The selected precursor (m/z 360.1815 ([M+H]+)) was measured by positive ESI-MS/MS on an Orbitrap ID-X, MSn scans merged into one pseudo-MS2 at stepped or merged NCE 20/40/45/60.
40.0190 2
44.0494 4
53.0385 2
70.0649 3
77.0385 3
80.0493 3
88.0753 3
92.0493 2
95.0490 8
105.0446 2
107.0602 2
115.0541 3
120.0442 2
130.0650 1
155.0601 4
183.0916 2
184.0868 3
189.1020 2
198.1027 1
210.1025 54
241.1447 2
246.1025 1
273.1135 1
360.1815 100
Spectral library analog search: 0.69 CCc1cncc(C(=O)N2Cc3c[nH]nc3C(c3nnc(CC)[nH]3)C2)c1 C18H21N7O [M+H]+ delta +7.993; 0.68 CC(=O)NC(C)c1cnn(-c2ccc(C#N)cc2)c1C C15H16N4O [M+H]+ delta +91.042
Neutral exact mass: 359.1746
Predicted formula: C21H21N5O
SMILES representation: CN(C(=O)Cc1cccnc1)C1CN(c2ccc(-c3ccccc3)nn2)C1
